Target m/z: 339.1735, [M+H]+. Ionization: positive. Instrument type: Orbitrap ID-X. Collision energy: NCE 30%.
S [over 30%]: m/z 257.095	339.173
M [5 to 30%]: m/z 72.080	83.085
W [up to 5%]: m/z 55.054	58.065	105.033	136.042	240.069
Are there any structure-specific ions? 105.033 = benzoyl. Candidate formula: C17H26N2O3S. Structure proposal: CCN(CC)S(=O)(=O)c1ccc(C(=O)NC2CCCCC2)cc1.
